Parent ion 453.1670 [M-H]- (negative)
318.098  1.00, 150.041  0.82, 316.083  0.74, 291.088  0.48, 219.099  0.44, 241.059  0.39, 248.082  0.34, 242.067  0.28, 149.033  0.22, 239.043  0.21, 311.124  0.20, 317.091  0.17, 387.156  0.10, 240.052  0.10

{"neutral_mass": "454.1753", "formula": "C25H22N6O3", "precursor_ion": "C25H21N6O3-", "fragments": "318.098 C17H12N5O2-, 316.083 C17H10N5O2-, 242.067 C11H8N5O2-, 241.059 C11H7N5O2-, 239.043 C11H5N5O2-, 219.099 C9H11N6O-, 150.041 C5H4N5O-, 149.033 C5H3N5O-", "smiles": "CC#CC(=O)N1CCC(n2c(=O)n(-c3ccc(Oc4ccccc4)cc3)c3c(N)ncnc32)C1", "name": "Tirabrutinib", "instrument": "Orbitrap ID-X", "collision_energy": "NCE 60%"}
